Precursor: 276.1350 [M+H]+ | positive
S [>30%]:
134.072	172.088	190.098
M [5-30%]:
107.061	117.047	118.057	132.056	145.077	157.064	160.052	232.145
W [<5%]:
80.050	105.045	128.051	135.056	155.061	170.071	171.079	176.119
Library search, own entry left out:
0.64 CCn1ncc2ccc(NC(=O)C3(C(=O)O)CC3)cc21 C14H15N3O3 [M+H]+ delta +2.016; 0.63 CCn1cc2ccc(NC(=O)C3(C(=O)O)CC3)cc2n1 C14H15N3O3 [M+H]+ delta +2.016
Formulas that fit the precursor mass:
C14H17N3O3 (+2.7 ppm), C12H22NO4P (-3.3 ppm), C13H22ClNO3 (-4.0 ppm), C11H21ClF3NO (+4.9 ppm), C10H21F3NO2P (+5.5 ppm); 17 CHNOPSFCl formulas within 10 ppm
Molecular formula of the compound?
C14H17N3O3
Structure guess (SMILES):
CC(C(=O)O)C(=O)Nc1ccc2cn(C(C)C)nc2c1
Instrument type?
Bruker timsTOF Pro 2
CE:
40 eV
CCS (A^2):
168.9
